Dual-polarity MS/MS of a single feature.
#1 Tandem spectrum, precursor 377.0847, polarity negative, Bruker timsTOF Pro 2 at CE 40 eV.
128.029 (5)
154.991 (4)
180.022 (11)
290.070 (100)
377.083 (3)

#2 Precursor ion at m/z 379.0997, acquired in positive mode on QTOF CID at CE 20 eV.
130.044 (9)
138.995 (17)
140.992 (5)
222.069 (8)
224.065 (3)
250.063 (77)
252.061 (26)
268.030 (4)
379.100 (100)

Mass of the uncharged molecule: 378.0920 from 377.0847 as [M-H]-; 378.0924 from 379.0997 as [M+H]+.
Composition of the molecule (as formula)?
C17H19ClN4O2S
Major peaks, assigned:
from the [M+H]+ precursor, 250.063 C13H13ClNO2+, 222.069 C12H13ClNO+, 138.995 C7H4ClO+, 130.044 C4H8N3S+
Annotated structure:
CCc1nnc(NC(=O)C2CCCN(C(=O)c3ccc(Cl)cc3)C2)s1
